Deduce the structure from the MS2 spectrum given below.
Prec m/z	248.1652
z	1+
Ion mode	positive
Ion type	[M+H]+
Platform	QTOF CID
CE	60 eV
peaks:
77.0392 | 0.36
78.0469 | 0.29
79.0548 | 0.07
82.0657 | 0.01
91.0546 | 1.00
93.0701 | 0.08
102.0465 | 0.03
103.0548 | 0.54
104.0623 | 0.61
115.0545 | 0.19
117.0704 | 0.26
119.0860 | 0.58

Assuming [M+H]+, subtracting the adduct gives 248.1652 - 1.0073 = 247.1579 Da for the neutral.
Neutral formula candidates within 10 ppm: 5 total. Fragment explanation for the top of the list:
C8H21N7S 0.0 ppm, 11%
C12H22FNO3 -1.8 ppm, 0%
C15H21NO2 +2.8 ppm, 100%
C10H22ClN5 +6.3 ppm, 0%
C8H18FN7O +9.1 ppm, 53%
Chosen: C15H21NO2. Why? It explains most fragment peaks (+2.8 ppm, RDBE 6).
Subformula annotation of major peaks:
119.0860 C9H11+, loss of C6H11NO2
117.0704 C9H9+, loss of C6H13NO2
104.0623 C8H8+, loss of C7H14NO2
103.0548 C8H7+, loss of C7H15NO2
91.0546 C7H7+, loss of C8H15NO2; benzyl/tropylium
78.0469 C6H6+, loss of C9H16NO2
77.0392 C6H5+, loss of C9H17NO2; phenyl
Compound: CCc1cccc(CN2CCC(C(=O)O)CC2)c1; Formula: C15H21NO2
